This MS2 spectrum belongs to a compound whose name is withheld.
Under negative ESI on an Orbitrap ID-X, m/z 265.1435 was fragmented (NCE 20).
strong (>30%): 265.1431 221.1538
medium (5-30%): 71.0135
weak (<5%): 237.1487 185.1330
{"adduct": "[M-H]-", "fragments": "221.1538 C14H21O2-, 71.0135 C3H3O2-", "neutral_losses": "CO2 (carbon dioxide) to 221.1538", "formula": "C15H22O4", "class": "Naphthofurans", "np_class": "Terpenoids; Sesquiterpenoids; Drimane sesquiterpenoids", "smiles": "CC1(C)CCCC2(C)C1CC=C1C(=O)OC(O)C12O", "name": "1,9b-dihydroxy-6,6,9a-trimethyl-1,5,5a,7,8,9-hexahydrobenzo[e][2]benzofuran-3-one"}
